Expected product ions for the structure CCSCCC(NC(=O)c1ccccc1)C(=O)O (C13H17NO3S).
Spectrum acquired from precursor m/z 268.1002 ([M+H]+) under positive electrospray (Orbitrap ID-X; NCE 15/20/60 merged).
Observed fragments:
75.026 (10), 77.038 (11), 95.049 (45), 105.033 (100), 118.068 (38), 160.075 (21), 206.081 (52), 222.095 (24)
